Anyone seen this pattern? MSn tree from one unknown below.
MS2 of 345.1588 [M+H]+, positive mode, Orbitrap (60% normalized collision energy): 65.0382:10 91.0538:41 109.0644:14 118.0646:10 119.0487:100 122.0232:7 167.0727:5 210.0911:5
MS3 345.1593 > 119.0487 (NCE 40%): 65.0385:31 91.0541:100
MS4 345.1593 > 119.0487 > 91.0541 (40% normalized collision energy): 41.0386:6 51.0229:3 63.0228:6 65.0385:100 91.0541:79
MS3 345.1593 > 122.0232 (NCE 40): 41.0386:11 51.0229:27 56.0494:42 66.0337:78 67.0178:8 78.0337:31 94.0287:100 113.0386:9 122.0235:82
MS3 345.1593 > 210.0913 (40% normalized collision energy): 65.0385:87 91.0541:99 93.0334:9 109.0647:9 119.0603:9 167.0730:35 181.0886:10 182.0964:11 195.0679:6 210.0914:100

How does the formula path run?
C22H21N2O2+ -(C14H14N2O)-> C8H7O+ -(CO)-> C7H7+
C22H21N2O2+ -(C16H17N)-> C6H4NO2+
C22H21N2O2+ -(C8H9NO)-> C14H12NO+
FORMULA: C22H20N2O2
SMILES: Cc1ccc(C2=NN(C(=O)c3ccccc3C)C(c3ccco3)C2)cc1
NAME: 5-(2-furyl)-1-(2-methylbenzoyl)-3-(4-methylphenyl)-4,5-dihydro-1H-pyrazole
